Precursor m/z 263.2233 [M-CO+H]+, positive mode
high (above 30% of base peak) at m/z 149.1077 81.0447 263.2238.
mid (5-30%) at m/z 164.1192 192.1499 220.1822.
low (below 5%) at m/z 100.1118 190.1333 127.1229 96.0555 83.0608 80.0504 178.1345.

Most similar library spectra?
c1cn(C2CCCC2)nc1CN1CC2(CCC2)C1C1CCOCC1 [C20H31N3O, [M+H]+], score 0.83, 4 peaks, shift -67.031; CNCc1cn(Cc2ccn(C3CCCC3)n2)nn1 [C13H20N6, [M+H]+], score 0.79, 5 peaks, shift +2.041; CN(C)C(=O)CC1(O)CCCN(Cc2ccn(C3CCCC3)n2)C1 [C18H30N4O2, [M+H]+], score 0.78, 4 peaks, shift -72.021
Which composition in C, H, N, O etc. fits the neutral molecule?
C16H26N4O
Detected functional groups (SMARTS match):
lactam, tertiary amine, piperazine, pyrazole
Propose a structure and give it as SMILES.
CC(C)C1C(=O)NCCN1Cc1ccn(C2CCCC2)n1
MS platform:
Bruker timsTOF Pro 2
Energy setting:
20/40/60 eV combined
Collision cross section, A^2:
164.5
